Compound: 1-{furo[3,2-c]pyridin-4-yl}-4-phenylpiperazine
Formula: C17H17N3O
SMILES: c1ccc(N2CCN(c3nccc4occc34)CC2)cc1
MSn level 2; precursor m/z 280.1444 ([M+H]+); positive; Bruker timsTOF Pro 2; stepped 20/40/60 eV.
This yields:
161.0718 (100)[C9H9N2O+] 280.1448 (46)[C17H18N3O+] 118.0297 (25)[C7H4NO+] 187.0874 (14)[C11H11N2O+] 120.0817 (8)[C8H10N+] 77.0390 (7)[C6H5+] 90.0345 (6)[C6H4N+] 118.0660 (4)[C8H8N+] 159.0560 (4)[C9H7N2O+] 106.0660 (4)[C7H8N+] 134.0585 (4) 91.0550 (3)[C7H7+] 135.0570 (3)[C7H7N2O+] 146.0973 (3)[C10H12N+] 104.0515 (2)[C7H6N+] 133.0769 (2)[C8H9N2+] 92.0514 (2)[C6H6N+] 171.0564 (2)[C10H7N2O+] 172.0635 (2)[C10H8N2O+]
CCS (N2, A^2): 166.0
